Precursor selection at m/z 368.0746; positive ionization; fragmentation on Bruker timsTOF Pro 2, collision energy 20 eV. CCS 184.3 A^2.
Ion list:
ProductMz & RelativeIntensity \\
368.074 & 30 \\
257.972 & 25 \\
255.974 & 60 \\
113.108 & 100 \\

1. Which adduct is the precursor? [M+H]+
2. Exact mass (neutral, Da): 367.0670
3. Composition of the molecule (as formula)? C15H15ClFN5OS
4. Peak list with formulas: 255.974 C9H4ClFN3OS+; 113.108 C6H13N2+
5. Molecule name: N-[5-(2-chloro-6-fluorophenyl)-1,3,4-thiadiazol-2-yl]-2,5-diazabicyclo[2.2.2]octane-2-carboxamide
6. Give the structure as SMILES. O=C(Nc1nnc(-c2c(F)cccc2Cl)s1)N1CC2CCC1CN2
